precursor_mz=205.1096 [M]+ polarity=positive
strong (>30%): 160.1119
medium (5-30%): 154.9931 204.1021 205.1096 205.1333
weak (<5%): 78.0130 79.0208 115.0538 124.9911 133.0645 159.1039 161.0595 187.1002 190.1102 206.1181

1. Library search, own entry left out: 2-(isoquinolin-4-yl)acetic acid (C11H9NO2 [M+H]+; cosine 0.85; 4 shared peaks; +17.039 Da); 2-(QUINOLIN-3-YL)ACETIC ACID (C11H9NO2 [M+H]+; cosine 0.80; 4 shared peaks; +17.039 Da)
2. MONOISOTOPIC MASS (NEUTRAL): 205.1103
3. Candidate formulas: C12H15NO2 (-0.6 ppm), C7H16ClN5 (+3.5 ppm), C5H15N7S (-4.0 ppm)
4. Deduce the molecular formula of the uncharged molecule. C12H15NO2
5. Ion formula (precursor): C12H15NO2+
6. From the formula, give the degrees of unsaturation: 6
7. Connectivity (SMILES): CN(C)c1ccc(C2(C(=O)O)CC2)cc1
8. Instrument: Orbitrap ID-X
9. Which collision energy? 20% (normalized)
